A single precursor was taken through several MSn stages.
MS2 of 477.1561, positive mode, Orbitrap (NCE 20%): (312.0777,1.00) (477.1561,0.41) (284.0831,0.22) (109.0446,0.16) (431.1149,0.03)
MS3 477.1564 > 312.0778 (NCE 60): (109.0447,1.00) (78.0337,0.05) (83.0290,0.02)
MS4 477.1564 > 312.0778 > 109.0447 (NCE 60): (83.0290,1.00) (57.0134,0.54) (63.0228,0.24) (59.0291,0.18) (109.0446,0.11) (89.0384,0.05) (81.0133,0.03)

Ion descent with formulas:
C25H22FN4O5+ -(C9H11NO2)-> C16H11FN3O3+ -(C9H5N3O3)-> C7H6F+
How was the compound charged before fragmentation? [M+H]+
Best-fit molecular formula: C25H21FN4O5
Structure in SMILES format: CCOC(=O)c1ccccc1NC(=O)Cn1c(=O)n(Cc2ccc(F)cc2)c(=O)c2ncccc21
